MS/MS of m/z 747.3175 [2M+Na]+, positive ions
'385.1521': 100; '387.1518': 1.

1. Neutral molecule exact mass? 362.1630
2. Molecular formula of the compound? C22H22N2O3
3. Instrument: Bruker timsTOF Pro 2
4. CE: 20 eV
5. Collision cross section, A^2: 289.9
